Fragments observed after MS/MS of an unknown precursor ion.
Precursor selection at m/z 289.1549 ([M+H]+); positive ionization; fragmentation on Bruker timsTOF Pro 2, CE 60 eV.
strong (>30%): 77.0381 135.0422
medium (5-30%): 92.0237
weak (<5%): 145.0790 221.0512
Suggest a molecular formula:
C16H20N2O3
Can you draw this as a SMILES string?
COc1ccccc1C(=O)N1CCN(C(=O)C2CC2)CC1
